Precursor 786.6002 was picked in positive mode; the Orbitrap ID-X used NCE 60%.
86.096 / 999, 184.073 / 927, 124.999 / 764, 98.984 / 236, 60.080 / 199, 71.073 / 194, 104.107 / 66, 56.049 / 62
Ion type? [M]+
Identify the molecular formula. C44H85NO8P+
What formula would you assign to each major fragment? 184.073 C5H15NO4P+, 124.999 C2H6O4P+, 86.096 C5H12N+
Which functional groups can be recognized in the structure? ester, quaternary ammonium, phosphate, long alkyl chain
Any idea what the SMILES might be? C(C=CCCCCCCCC(=O)OC(COC(=O)CCCCCCCC=CCCCCCCCC)COP(=O)(O)OCC[N+](C)(C)C)CCCCCCC
